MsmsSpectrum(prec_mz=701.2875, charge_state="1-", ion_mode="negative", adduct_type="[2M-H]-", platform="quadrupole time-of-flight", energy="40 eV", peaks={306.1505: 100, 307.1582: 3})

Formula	C21H21NO4
Smiles	O=C(O)C1CN(C(=O)c2ccc(C3CCOCC3)cc2)c2ccccc21
